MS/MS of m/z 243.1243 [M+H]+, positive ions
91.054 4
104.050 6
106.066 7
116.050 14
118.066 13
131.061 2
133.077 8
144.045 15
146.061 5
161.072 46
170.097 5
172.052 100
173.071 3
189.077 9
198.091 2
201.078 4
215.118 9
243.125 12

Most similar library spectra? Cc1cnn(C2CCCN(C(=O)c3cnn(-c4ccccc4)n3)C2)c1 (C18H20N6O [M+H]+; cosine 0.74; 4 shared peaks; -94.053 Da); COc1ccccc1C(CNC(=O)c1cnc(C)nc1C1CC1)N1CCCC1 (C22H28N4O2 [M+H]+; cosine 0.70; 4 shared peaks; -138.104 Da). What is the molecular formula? C13H14N4O. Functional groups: amide, benzene ring. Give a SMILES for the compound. O=C(NCC1CC1)c1nn[nH]c1-c1ccccc1. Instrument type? Bruker timsTOF Pro 2. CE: 20 eV. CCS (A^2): 153.8.
